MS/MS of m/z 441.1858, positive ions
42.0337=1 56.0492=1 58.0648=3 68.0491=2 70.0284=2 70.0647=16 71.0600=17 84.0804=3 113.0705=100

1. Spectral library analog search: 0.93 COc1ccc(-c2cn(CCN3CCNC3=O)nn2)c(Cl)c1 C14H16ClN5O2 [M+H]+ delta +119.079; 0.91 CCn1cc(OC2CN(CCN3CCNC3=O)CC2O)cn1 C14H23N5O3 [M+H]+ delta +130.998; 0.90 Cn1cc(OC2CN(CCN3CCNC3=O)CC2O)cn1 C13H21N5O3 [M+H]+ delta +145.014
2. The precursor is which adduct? [M+H]+
3. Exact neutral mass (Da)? 440.1779
4. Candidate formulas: C24H26ClFN4O (+1.4 ppm), C23H31Cl2FN2O (-2.8 ppm), C14H32ClF2N4O5P (+4.2 ppm); 101 CHNOPSFCl formulas within 5 ppm
5. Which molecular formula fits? C24H26ClFN4O
6. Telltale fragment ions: 84.0804 = tetrahydropyridinium (piperidine type)
7. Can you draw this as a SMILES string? O=C1NCCN1CCN1CCC(c2cn(-c3ccc(F)cc3)c3ccc(Cl)cc23)CC1
8. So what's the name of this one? Sertindole
9. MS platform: Orbitrap ID-X
10. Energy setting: NCE 60
